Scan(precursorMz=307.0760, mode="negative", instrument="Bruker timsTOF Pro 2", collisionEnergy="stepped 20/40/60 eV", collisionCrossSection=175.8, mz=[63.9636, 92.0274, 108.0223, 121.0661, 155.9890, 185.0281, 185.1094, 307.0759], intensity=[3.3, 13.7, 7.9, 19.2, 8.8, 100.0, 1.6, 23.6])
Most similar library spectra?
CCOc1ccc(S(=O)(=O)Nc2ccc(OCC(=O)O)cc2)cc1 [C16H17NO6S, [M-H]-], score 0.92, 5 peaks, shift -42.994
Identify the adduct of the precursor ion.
[M-H]-
Exact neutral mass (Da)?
308.0831
What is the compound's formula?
C14H16N2O4S
Best-matching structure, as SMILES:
CCOc1ccc(S(=O)(=O)Nc2nocc2C2CC2)cc1
